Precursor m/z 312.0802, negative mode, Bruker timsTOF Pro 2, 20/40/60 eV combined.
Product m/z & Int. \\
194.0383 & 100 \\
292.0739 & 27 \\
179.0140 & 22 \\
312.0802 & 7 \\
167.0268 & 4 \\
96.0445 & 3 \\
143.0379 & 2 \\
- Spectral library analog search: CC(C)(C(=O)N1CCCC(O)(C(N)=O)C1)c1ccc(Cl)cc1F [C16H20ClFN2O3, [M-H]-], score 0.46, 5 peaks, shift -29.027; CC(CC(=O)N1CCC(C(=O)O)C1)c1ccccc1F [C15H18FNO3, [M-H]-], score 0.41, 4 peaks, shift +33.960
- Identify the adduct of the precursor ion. [M-H]-
- Which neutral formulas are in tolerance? C15H17ClFNO3 (-2.0 ppm), C8H16F5N3O2S (-2.8 ppm), C13H17Cl2N5 (+4.4 ppm), C16H12F5N (-4.8 ppm), C11H15N5O4S (+9.6 ppm); 54 CHNOPSFCl formulas within 10 ppm
- Molecular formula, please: C15H17ClFNO3
- Structure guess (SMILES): c1(Cl)ccc(C(C)(C)C(=O)NC2CC(C(=O)O)C2)c(F)c1
